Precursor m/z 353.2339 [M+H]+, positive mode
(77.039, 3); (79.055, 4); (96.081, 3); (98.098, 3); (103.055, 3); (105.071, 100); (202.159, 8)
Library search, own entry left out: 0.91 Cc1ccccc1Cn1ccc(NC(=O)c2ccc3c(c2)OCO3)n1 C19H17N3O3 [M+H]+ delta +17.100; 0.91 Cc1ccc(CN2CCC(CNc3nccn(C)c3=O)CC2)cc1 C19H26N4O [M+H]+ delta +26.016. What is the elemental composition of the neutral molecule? C21H28N4O. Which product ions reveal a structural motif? 77.039 = phenyl. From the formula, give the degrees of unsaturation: 10. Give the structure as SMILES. CC(=O)N(Cc1cncnc1)C1CCCN(Cc2ccc(C)cc2)CC1. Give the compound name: N-{1-[(4-methylphenyl)methyl]azepan-4-yl}-N-[(pyrimidin-5-yl)methyl]acetamide. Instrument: Bruker timsTOF Pro 2. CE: 40 eV. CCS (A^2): 190.7.
